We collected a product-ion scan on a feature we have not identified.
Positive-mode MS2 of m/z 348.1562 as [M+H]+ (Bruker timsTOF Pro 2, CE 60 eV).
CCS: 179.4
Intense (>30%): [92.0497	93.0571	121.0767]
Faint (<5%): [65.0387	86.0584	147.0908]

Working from [M+H]+: M = 348.1562 - 1.0073 = 347.1489 Da.
60 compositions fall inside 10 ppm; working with C17H21N3O5 (+2.3 ppm; RDBE 9).
Annotated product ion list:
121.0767 C7H9N2+, loss of C10H13NO5
93.0571 C6H7N+, loss of C11H15N2O5
92.0497 C6H6N+, loss of C11H16N2O5
Substructures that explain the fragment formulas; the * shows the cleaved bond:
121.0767 *CN(*)Cc1ccccn1
93.0571 *Cc1ccccn1
92.0497 *Cc1ccccn1
Confirmed: O=C(O)CC1CN(C(=O)C2CC(=O)N(Cc3ccccn3)C2)CCO1 (C17H21N3O5).
No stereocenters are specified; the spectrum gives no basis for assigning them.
